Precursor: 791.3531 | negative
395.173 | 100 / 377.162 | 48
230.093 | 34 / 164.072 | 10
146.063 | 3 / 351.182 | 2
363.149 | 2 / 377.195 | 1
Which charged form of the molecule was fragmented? [2M-H]-. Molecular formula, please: C21H24N4O4. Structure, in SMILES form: Cc1nc2c(c(C)c1CCC(=O)Nc1cccc(CCC(=O)O)c1)c(=O)[nH]n2C. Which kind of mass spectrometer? Bruker timsTOF Pro 2. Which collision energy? 60 eV. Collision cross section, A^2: 258.6.
